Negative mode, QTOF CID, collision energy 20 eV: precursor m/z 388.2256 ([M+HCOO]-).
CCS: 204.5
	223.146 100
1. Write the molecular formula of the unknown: C20H29N3O2
2. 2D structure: Cc1ccc(N2CC(C(=O)NC3CCN(C(C)C)CC3)CC2=O)cc1
